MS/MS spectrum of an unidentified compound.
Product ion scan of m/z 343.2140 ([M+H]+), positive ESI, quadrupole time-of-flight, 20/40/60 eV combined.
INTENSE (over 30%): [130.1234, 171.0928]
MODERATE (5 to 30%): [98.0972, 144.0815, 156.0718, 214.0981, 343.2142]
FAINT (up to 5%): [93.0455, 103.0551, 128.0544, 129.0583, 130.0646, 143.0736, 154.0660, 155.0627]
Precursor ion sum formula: C19H27N4O2+. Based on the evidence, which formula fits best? C19H26N4O2. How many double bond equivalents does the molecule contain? 9. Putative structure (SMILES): COC1CN(C(=O)NC(C)c2ccccc2-n2cccn2)CCC1C.
